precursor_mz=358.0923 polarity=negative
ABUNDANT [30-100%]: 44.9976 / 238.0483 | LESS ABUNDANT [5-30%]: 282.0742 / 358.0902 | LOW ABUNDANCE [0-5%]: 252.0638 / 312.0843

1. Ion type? [M+HCOO]-
2. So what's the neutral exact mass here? 313.0942
3. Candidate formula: C12H16ClN5O3
4. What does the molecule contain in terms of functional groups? alcohol, morpholine, imidazole, pyrimidine, aryl chloride
5. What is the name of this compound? 3-[6-chloro-8-(4-morpholinyl)-3H-purin-3-yl]-1,2-propanediol
6. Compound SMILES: C1CN(c2nc3c(Cl)ncn(CC(O)CO)c-3n2)CCO1
7. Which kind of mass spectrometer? Orbitrap ID-X
8. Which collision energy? NCE 15
